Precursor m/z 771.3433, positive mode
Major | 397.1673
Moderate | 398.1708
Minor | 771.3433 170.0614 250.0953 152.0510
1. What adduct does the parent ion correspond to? [2M+Na]+
2. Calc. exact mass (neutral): 374.1776
3. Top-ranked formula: C19H26N4O2S
4. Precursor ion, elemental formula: C38H52N8NaO4S2+
5. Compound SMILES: CC1CN(C(=O)Nc2cnn(-c3ccccc3)c2C(C)C)CCS(=O)C1
6. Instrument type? Bruker timsTOF Pro 2
7. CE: 20/40/60 eV combined
8. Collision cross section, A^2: 267.7
